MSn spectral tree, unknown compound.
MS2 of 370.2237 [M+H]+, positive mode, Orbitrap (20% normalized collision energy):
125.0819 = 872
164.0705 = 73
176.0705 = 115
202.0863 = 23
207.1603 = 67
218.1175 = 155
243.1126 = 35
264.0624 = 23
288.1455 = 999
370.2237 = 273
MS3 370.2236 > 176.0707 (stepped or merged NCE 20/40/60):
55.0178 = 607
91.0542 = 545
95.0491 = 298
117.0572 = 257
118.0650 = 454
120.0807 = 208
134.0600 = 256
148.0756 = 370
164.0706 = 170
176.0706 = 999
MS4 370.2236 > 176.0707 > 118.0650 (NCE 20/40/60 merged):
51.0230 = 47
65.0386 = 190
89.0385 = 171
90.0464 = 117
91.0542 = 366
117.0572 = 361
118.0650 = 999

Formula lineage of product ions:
C20H28N5O2+ -(C10H18N4)-> C10H10NO2+ -(C2H2O2)-> C8H8N+
{"formula": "C20H27N5O2", "smiles": "O=C1CCc2cc(OCCCCc3nnnn3C3CCCCC3)ccc2N1", "name": "cilostazol"}
